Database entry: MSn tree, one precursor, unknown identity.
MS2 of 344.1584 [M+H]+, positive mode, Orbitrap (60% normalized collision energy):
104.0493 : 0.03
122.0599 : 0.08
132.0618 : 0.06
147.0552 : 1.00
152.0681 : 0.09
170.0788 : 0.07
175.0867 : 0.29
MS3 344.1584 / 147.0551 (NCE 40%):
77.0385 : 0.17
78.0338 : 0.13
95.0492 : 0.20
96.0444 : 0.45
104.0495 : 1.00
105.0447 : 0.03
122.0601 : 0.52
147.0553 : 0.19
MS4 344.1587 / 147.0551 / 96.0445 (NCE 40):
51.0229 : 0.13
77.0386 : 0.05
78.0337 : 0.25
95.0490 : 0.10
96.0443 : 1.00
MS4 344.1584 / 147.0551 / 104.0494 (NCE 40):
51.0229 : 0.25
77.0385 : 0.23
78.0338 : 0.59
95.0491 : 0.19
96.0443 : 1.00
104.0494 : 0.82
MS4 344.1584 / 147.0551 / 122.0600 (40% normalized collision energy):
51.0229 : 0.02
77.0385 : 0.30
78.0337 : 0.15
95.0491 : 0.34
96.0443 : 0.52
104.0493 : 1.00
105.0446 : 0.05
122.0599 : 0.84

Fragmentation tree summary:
C16H21F3N3O2+, minus C8H14F3NO gives C8H7N2O+, minus C3HN gives C5H6NO+
C16H21F3N3O2+, minus C8H14F3NO gives C8H7N2O+, minus CHNO gives C7H6N+
Formula	C16H20F3N3O2
Smiles	O=C(Nc1ccc(C2CCC2)cn1)N1CCC(O)(C(F)(F)F)CC1
